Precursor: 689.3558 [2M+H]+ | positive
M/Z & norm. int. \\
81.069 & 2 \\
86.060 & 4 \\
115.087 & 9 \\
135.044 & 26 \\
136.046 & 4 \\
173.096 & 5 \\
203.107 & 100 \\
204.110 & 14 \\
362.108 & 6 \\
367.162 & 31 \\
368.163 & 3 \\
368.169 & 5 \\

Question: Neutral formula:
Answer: C19H24N2O4
Question: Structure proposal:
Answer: O=C1CCN(C(=O)C2(c3ccc4c(c3)OCO4)CCCCC2)CCN1
Question: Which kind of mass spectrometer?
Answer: Bruker timsTOF Pro 2
Question: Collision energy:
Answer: 60 eV
Question: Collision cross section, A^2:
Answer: 255.2
